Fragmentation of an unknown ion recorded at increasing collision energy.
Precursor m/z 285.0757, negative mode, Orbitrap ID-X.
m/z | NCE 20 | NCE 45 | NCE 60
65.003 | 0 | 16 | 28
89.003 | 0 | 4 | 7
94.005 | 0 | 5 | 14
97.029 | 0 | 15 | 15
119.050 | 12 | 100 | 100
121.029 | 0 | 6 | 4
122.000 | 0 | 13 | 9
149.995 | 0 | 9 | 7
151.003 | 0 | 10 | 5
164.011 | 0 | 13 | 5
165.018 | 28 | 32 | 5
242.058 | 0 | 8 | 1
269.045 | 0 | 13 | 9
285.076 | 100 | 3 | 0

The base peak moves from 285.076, C16H13O5-, at the lowest energy to 119.050, C8H7O-, at the highest.
Adduct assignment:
[M-H]-
State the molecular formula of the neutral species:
C16H14O5
Inferred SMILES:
COc1cc(O)cc(O)c1C(=O)C=Cc1ccc(O)cc1
Annotated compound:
Helichrysetin
